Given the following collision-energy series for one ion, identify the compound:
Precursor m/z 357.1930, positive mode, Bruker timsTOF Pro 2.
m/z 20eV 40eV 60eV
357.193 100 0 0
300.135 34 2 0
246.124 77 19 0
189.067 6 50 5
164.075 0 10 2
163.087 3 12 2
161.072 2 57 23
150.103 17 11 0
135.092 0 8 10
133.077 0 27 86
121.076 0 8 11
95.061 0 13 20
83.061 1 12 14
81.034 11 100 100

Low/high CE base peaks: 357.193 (C19H25N4O3+) / 81.034 (C5H5O+).
The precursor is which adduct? [M+H]+. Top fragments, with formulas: 300.135 C16H18N3O3+, 246.124 C13H16N3O2+, 189.067 C10H9N2O2+, 163.087 C9H11N2O+, 161.072 C9H9N2O+, 150.103 C8H12N3+, 133.077 C8H9N2+, 121.076 C7H9N2+. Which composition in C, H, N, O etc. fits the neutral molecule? C19H24N4O3. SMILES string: CN(Cc1ccco1)C(=O)C1CCC(=O)N(C2CC2)C1c1nccn1C.
